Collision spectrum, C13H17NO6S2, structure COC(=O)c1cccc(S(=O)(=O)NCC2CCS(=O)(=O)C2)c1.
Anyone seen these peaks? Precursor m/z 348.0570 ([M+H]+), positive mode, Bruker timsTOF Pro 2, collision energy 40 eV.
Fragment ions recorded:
Product m/z: 75.0228; 77.0388; 87.0261; 93.0338; 99.0267; 103.0181; 105.0338; 107.0489; 117.0373; 119.0138; 120.0204; 120.0445; 121.0287; 133.0326; 135.0445; 168.9960; 183.0133; 224.0383; 316.0309; 318.0274
rel_int: 5; 16; 12; 14; 4; 20; 79; 4; 8; 3; 19; 11; 36; 6; 61; 79; 4; 7; 100; 10
ion: C6H3+; C6H5+; C4H7S+; C6H5O+; C5H7S+; C7H3O+; C7H5O+; C7H7O+; C5H9OS+; C7H3O2+; C7H4O2+; -; C7H5O2+; C5H9O2S+; C8H7O2+; C7H5O3S+; -; C10H10NO3S+; C12H14NO5S2+; -
Collision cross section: 169.5
